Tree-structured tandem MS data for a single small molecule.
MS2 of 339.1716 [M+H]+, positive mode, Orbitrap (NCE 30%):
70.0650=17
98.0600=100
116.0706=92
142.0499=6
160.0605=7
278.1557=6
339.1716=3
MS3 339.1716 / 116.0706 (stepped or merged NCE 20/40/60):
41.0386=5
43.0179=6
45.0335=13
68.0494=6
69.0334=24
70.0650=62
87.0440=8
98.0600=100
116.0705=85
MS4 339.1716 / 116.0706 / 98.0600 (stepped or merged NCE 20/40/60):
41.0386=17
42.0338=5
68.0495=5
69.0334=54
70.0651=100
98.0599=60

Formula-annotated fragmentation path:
C17H24FN2O4+, minus C12H14FNO2 gives C5H10NO2+, minus H2O gives C5H8NO+
1. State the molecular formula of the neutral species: C17H23FN2O4
2. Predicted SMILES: CC(C)CCOc1ccc(NC(=O)N2CCC(C(=O)O)C2)cc1F
